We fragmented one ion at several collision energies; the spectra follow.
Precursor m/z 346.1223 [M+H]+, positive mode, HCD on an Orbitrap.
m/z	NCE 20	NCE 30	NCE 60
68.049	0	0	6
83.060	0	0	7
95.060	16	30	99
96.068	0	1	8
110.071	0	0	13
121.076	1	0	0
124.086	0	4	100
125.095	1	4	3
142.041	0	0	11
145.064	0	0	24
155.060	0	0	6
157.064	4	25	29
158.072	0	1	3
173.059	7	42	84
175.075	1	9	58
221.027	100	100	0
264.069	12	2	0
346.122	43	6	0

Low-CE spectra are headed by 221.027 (C11H9O3S+); high-CE spectra are headed by 124.086 (C6H10N3+).
Fragments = 264.069 C13H14NO3S+; 221.027 C11H9O3S+; 145.064 C10H9O+; 124.086 C6H10N3+; 110.071 C5H8N3+; 95.060 C5H7N2+
Formula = C17H19N3O3S
Name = 4-methoxy-N-methyl-N-[(1-methyl-1H-pyrazol-4-yl)methyl]-1-naphthalenesulfonamide
Smiles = COc1ccc(S(=O)(=O)N(C)Cc2cnn(C)c2)c2ccccc12
